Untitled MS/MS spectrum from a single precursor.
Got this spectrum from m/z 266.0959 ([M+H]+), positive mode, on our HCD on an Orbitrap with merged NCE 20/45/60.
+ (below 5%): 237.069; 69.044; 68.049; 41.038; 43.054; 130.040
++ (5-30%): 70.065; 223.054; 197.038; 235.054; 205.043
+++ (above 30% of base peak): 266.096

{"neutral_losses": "CH5N (methylamine) to 235.054", "formula": "C12H15N3O2S", "smiles": "CN(C1=NS(=O)(=O)c2ccccc21)C1CCNC1"}
